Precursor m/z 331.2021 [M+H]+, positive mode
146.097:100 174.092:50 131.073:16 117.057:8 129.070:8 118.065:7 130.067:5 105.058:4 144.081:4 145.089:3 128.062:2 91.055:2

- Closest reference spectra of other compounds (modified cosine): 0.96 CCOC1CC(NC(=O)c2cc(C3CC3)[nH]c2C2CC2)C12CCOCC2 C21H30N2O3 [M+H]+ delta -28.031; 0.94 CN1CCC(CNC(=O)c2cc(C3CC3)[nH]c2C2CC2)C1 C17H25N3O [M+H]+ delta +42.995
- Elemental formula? C19H26N2O3
- Which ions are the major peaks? 174.092 C11H12NO+; 146.097 C10H12N+; 131.073 C9H9N+
- Seeing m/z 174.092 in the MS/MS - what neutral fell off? C8H15NO2
- Unsaturation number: 8
- Please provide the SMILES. O=C(NC1CC(O)C12CCOCC2)c1cc(C2CC2)[nH]c1C1CC1
- Which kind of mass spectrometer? Bruker timsTOF Pro 2
- CE: 40 eV
- CCS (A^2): 184.3
